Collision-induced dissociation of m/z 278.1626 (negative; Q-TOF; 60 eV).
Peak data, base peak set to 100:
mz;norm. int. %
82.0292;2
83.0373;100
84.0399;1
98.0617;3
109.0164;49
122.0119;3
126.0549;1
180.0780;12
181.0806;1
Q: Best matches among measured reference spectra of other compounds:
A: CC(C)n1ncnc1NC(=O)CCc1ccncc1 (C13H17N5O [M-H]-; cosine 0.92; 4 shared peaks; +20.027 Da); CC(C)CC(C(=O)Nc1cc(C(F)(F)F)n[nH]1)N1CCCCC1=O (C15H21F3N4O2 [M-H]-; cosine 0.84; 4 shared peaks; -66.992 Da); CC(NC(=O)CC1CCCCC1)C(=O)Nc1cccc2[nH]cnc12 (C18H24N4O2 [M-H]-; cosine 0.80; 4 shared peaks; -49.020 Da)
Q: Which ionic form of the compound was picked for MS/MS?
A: [M-H]-
Q: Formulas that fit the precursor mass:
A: C13H21N5O2 (+1.3 ppm), C8H22ClN9 (+4.3 ppm), C11H26N3O3P (-4.7 ppm); 7 CHNOPSFCl formulas within 10 ppm
Q: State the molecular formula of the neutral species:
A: C13H21N5O2
Q: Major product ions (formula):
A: 109.0164 C3HN4O-; 98.0617 C5H8NO-; 83.0373 C2H3N4-
Q: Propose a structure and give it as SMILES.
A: CCN1CC(C(=O)Nc2ncnn2C(C)(C)C)CC1=O
